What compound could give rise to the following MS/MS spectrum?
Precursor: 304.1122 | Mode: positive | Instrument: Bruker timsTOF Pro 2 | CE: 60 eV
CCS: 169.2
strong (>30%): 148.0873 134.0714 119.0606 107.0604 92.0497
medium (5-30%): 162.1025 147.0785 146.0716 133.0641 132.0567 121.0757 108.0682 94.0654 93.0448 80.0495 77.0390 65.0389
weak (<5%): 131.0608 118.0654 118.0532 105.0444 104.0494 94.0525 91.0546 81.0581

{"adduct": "[M+H]+", "formula": "C15H17N3O2S", "smiles": "c12cncnc1CN(CCS(=O)(=O)c1ccccc1)CC2"}
